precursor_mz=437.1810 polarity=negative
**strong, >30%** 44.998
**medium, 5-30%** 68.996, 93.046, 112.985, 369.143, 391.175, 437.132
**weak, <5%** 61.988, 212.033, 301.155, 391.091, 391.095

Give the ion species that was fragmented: [M+HCOO]-
Suggest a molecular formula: C20H23F3N4O
Which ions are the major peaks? 391.175 C20H22F3N4O-; 93.046 C5H5N2-; 68.996 CF3-
Tentative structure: C1CCN(c2cc(C(F)(F)F)ccc2C(=O)N2CCC(c3cn[nH]c3)CC2)C1
Instrument: Orbitrap ID-X, MSn scans merged into one pseudo-MS2
Collision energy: NCE 15/20/40/60 merged
